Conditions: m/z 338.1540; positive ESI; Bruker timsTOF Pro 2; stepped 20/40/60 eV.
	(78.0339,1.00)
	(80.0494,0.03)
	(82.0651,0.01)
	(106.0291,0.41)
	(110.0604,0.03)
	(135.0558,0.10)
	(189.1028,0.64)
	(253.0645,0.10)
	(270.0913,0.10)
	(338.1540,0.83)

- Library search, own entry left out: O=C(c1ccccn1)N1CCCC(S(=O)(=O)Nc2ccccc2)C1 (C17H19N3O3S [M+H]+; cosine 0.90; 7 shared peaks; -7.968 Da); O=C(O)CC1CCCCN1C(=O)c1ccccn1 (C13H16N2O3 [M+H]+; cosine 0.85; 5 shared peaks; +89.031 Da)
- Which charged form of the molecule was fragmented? [M+H]+
- So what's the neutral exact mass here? 337.1460
- Candidate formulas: C16H20F5NO (+0.6 ppm), C16H23N3O3S (+2.1 ppm), C13H22ClF2N5O (-4.1 ppm), C17H16FN7 (+4.8 ppm); 48 CHNOPSFCl formulas within 10 ppm
- What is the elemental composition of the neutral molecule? C16H23N3O3S
- Proposed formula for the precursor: C16H24N3O3S+
- Which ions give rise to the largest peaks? 189.1028 C11H13N2O+, 106.0291 C6H4NO+, 78.0339 C5H4N+
- Proposed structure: O=C(c1ccccn1)N1CCCC(S(=O)(=O)NC2CCCC2)C1
